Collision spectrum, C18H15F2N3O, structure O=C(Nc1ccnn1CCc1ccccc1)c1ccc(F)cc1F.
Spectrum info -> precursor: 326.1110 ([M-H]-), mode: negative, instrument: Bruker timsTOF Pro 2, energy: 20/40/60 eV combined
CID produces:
MAJOR, 30-100% at m/z 93.015; 202.042 [C10H5FN3O-].
MODERATE, 5-30% at m/z 108.021 [C4H2N3O-]; 113.021 [C6H3F2-]; 326.112 [C18H14F2N3O-].
MINOR, 0-5% at m/z 65.016; 73.009; 182.036 [C10H4N3O-].
CCS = 175.2
